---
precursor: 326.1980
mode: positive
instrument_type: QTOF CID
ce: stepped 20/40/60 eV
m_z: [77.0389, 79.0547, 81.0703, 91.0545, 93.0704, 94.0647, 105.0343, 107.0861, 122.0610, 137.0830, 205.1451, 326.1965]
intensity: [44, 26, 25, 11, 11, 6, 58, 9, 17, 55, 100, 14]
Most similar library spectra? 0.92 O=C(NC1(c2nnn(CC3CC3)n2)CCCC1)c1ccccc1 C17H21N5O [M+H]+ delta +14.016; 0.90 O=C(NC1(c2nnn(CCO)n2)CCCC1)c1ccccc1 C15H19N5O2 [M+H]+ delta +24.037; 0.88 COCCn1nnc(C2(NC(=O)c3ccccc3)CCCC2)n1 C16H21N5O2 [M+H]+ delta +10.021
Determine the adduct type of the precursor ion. [M+H-H2O]+
Candidate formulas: C18H25N5O2 (+1.3 ppm), C10H29N7O4S (+3.2 ppm), C17H30ClN3O2 (-4.0 ppm), C12H27F2N5O4 (-5.3 ppm); 29 CHNOPSFCl formulas within 10 ppm
What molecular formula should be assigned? C18H25N5O2
Exercise: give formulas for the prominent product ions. 205.1451 C11H17N4+; 137.0830 C6H9N4+; 105.0343 C7H5O+
Fragment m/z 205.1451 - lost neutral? C7H7NO
SMILES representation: CC(C)(O)CCn1nnc(C2(NC(=O)c3ccccc3)CCCC2)n1
